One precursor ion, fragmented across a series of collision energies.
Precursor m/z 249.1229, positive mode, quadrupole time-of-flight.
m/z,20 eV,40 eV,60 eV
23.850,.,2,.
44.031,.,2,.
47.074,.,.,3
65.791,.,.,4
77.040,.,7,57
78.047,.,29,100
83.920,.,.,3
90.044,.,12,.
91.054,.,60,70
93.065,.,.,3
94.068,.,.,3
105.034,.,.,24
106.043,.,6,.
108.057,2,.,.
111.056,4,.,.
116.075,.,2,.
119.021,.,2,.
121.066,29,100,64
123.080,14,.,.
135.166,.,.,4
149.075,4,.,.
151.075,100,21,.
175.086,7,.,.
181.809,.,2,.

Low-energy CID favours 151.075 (C9H11O2+), whereas high-energy CID favours 78.047 (C6H6+).
Adduct: [M+H]+. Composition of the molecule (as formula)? C13H16N2O3. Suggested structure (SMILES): COc1ccc(OC)c(CNc2cc(C)on2)c1. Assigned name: N-[(2,5-dimethoxyphenyl)methyl]-5-methyl-1,2-oxazol-3-amine.
